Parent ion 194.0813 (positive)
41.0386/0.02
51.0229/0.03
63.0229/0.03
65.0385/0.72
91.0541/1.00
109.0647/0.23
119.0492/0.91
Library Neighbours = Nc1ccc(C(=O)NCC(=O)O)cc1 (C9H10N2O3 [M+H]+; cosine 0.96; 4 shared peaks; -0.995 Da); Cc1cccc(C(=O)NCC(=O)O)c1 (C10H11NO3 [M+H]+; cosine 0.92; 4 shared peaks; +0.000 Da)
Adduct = [M+H]+
Formula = C10H11NO3
Smiles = Cc1ccc(C(=O)NCC(=O)O)cc1
Name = 4-Methylhippuric acid
Instrument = Orbitrap ID-X, MSn scans merged into one pseudo-MS2
Collision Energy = NCE 15/20/40/60 merged
